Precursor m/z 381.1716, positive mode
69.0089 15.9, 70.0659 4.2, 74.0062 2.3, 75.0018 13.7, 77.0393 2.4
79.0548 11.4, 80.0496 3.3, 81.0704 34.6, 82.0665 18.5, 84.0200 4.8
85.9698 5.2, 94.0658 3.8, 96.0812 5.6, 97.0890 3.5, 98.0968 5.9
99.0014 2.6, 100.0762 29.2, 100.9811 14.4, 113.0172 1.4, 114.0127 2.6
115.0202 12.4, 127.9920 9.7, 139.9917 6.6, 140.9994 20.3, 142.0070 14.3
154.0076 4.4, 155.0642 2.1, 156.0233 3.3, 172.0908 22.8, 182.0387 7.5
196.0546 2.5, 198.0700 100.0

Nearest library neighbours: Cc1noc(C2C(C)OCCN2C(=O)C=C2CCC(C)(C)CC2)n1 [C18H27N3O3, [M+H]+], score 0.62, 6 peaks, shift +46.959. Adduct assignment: [M+H]+. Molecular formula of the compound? C16H24N6O3S. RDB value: 8. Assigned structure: Cc1noc(C2(NC(=O)Nc3nnc(CCC(C)C)s3)CCOCC2)n1. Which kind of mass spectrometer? Bruker timsTOF Pro 2. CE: 60 eV. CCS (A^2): 197.6.
